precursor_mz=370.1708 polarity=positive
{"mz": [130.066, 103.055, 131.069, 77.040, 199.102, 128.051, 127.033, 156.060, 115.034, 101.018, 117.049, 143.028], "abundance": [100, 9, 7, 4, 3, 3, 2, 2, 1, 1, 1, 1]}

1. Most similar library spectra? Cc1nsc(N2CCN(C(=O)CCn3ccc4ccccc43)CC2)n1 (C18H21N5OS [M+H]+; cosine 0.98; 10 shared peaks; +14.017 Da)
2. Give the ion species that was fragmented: [M+H]+
3. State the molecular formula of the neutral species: C19H23N5OS
4. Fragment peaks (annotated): 199.102 C8H15N4S+; 130.066 C9H8N+; 77.040 C6H5+
5. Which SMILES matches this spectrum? CCc1nsc(N2CCN(C(=O)CCn3ccc4ccccc43)CC2)n1
6. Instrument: Bruker timsTOF Pro 2
7. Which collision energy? 60 eV
8. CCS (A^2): 177.6
